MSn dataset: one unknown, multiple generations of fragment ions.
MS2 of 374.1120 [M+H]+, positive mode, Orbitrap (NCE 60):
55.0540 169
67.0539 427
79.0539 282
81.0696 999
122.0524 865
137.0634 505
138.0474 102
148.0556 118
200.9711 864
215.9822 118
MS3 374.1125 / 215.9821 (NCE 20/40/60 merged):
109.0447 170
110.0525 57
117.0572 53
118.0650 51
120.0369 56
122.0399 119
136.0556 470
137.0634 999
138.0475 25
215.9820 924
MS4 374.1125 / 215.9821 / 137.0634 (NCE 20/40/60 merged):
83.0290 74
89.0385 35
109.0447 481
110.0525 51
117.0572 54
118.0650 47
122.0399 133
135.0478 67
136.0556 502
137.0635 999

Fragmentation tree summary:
C17H26BrFNO2+, minus C9H18O2 gives C8H8BrFN+, minus Br gives C8H8FN+
FORMULA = C17H25BrFNO2
SMILES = OCC(CNCC(O)c1ccc(F)c(Br)c1)CC1CCCC1
